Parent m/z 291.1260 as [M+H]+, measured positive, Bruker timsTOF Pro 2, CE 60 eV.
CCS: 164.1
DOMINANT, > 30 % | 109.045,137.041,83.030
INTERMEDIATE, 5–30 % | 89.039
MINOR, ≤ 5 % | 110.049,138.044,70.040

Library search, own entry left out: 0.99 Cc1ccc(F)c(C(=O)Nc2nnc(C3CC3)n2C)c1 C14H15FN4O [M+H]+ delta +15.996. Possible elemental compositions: C15H19N2O2P (+1.1 ppm), C14H15FN4O2 (+2.8 ppm), C13H20ClFN2O2 (-3.5 ppm), C14H23FOS2 (+4.4 ppm), C14H18N4OS (-4.9 ppm); 30 CHNOPSFCl formulas within 10 ppm. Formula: C14H15FN4O2. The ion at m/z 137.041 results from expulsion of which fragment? C6H10N4O. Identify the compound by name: 2-fluoro-3-methyl-N-[(2R,3S)-2-(1H-1,2,4-triazol-5-yl)oxolan-3-yl]benzamide. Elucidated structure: Cc1cccc(C(=O)NC2CCOC2c2ncn[nH]2)c1F.
